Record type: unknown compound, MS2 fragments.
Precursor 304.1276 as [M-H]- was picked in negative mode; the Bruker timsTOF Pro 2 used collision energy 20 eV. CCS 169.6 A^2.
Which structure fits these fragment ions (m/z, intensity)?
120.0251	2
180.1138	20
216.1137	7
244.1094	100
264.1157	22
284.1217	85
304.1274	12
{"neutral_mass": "305.1351", "precursor_ion": "C13H17F3N3O2-", "fragments": "284.1217 C13H16F2N3O2-; 264.1157 C13H15FN3O2-; 244.1094 C13H14N3O2-; 216.1137 C12H14N3O-; 180.1138 C9H14N3O-", "neutral_losses": "FH (hydrogen fluoride) to 284.1217", "formula": "C13H18F3N3O2", "rdbe": "5", "groups": "amide, trifluoromethyl", "smiles": "CCc1n[nH]c(=O)c(CNC(=O)C(C)C(F)(F)F)c1CC"}
